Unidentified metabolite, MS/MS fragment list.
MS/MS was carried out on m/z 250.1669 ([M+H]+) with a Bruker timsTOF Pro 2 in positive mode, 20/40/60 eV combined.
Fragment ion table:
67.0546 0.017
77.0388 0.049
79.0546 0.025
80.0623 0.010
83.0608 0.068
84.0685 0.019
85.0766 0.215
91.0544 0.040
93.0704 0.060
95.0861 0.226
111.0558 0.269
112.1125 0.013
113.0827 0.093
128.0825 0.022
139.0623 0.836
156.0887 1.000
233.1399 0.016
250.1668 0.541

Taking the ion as [M+H]+, the neutral mass is 250.1669 - 1.0073 = 249.1596 Da.
Candidates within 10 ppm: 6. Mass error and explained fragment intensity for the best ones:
C9H20FN5O2 -1.9 ppm, 23%
C12H19N5O +2.7 ppm, 100%
C10H24N3O2P -4.0 ppm, 20%
C12H27NS2 +4.5 ppm, 29%
C11H24ClN3O -4.7 ppm, 8%
Fragment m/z 156.0887 (C5H10N5O+) is derivable from C12H19N5O only; C12H27NS2 lacks the atoms for it.
Fragments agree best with C12H19N5O, which has 6 rings plus double bonds and a +2.7 ppm error.
Major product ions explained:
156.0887 C5H10N5O+, loss of C7H10
139.0623 C5H7N4O+, loss of C7H13N
111.0558 C5H7N2O+, loss of C7H13N3
95.0861 C7H11+, loss of C5H9N5O
85.0766 C4H9N2+, loss of C8H11N3O
Parts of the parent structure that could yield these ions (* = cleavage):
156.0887 *NC(=O)Nc1nnn(C)c1C
139.0623 *C(=O)Nc1nnn(C)c1C
95.0861 *C1CC2(CCC2)C1
Matched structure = 1-(1,5-dimethyl-1H-1,2,3-triazol-4-yl)-3-{spiro[3.3]heptan-2-yl}urea, C12H19N5O, N(C(=O)Nc1nnn(C)c1C)C1CC2(CCC2)C1
